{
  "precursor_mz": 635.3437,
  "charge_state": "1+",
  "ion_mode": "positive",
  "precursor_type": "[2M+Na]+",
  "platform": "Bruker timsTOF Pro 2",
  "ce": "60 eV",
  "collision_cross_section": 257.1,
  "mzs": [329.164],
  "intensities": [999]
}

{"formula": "C17H26N2OS"}
